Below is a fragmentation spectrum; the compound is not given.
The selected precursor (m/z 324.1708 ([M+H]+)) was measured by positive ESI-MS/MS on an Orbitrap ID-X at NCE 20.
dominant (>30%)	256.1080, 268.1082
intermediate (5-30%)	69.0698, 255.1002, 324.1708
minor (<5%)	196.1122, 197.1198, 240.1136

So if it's [M+H]+, the molecule itself is 324.1708 - 1.0073 = 323.1635 Da.
Formula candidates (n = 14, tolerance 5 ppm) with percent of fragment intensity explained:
C10H23FN7O2P +0.1 ppm, 96%
C11H23ClFN7O -0.4 ppm, 94%
C19H21N3O2 +0.5 ppm, 100%
C9H19F2N9O2 +1.7 ppm, 96%
C11H25N5O4S +2.5 ppm, 78%
Fragment-based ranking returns C19H21N3O2; error = +0.5 ppm, RDBE = 11.
Assigned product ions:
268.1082 C15H14N3O2+, loss of C4H8
256.1080 C14H14N3O2+, loss of C5H8
255.1002 C14H13N3O2+, loss of C5H9
69.0698 C5H9+, loss of C14H13N3O2
What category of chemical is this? Organic acids and derivatives > Carboxylic acids and derivatives > Amino acids, peptides, and analogues
The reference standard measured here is neoechinulin A, C19H21N3O2, c1(C(C)(C)C=C)[nH]c2ccccc2c1C=C1NC(=O)C(C)NC1=O.
